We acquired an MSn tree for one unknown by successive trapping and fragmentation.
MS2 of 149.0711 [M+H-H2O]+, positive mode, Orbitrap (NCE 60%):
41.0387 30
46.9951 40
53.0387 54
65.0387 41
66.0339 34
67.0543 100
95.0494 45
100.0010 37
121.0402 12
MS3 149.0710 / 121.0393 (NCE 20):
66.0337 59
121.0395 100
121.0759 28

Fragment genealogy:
C8H9N2O+, minus C2H4 gives C6H5N2O+
- Proposed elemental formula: C8H10N2O2
- Connectivity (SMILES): O=C(O)c1n[nH]c2c1CCCC2
